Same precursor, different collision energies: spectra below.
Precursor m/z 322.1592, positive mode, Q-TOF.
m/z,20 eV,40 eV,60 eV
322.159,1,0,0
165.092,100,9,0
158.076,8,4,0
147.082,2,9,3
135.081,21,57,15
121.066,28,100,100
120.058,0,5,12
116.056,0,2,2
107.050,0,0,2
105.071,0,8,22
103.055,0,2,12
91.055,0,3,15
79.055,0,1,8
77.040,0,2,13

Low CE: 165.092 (C10H13O2+) most intense. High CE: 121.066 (C8H9O+) most intense.
Q: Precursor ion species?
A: [M+H]+
Q: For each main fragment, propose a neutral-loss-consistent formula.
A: 165.092 C10H13O2+; 135.081 C9H11O+; 121.066 C8H9O+; 105.071 C8H9+; 103.055 C8H7+; 91.055 C7H7+; 77.040 C6H5+
Q: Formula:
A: C16H23N3O2S
Q: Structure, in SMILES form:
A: COc1ccc(C(CCO)Nc2nc(CC(C)C)ns2)cc1
